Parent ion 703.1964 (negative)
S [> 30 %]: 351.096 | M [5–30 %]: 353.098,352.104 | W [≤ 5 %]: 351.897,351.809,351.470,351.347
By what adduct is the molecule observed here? [2M-H]-. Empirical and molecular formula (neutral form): C17H15F3N2O3. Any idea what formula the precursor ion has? C34H29F6N4O6-. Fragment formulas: 351.096 C17H14F3N2O3-. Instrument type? Bruker timsTOF Pro 2. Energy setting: 20 eV. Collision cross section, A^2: 257.3.
